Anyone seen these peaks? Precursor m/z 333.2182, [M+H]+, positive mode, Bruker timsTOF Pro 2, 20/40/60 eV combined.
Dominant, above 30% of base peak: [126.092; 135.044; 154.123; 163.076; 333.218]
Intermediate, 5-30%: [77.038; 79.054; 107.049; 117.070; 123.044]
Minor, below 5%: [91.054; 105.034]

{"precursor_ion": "C19H29N2O3+", "diagnostic_ions": "91.054 = benzyl/tropylium; 77.038 = phenyl", "formula": "C19H28N2O3", "smiles": "CCC(CCNCc1cccc2c1OCCCO2)N1CCCC1=O"}
